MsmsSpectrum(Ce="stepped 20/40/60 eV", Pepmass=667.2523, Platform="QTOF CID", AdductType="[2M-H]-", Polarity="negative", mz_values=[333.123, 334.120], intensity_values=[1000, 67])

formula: C15H19ClN6O
